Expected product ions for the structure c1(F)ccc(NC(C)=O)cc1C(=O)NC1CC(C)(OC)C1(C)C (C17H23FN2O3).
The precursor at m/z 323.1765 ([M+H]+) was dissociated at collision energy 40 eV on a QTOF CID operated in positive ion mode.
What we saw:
30-100%:
95.0856 [C7H11+], 180.0462 [C9H7FNO2+]
5-30%:
67.0543 [C5H7+], 93.0699 [C7H9+], 110.0403 [C6H5FN+], 111.0243, 152.0510 [C8H7FNO+]
0-5%:
65.0386 [C5H5+], 83.0292, 127.1123 [C8H15O+], 138.0354 [C7H5FNO+], 139.0204
CCS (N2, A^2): 179.4
